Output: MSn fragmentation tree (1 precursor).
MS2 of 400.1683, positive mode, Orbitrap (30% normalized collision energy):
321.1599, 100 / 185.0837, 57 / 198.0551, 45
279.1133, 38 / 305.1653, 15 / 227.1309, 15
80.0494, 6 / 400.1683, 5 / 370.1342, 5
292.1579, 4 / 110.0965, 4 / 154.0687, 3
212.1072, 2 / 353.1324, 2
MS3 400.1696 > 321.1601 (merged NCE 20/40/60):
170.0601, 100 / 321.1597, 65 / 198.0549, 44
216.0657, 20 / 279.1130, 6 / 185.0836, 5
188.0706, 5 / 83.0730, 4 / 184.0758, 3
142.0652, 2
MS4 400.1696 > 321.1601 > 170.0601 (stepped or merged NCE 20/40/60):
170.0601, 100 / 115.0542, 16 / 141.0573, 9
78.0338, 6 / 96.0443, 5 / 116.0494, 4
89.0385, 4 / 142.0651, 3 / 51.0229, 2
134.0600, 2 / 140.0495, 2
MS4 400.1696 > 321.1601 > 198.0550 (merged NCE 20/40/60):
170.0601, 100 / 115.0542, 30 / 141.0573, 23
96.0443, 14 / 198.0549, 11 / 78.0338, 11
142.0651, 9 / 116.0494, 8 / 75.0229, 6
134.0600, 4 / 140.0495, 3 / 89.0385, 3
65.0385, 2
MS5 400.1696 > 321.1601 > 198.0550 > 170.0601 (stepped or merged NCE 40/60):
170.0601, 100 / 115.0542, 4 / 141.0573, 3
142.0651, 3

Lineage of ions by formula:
C21H26N3O3S+ -(CH5NOS)-> C20H21N2O2+ -(C9H13NO)-> C11H8NO+
C21H26N3O3S+ -(CH5NOS)-> C20H21N2O2+ -(C8H13N)-> C12H8NO2+ -(CO)-> C11H8NO+
1. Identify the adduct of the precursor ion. [M+H]+
2. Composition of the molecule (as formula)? C21H25N3O3S
3. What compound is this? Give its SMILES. CN=S1(=O)CCCC2(CCCN2C(=O)c2cccc(Oc3ccccn3)c2)C1
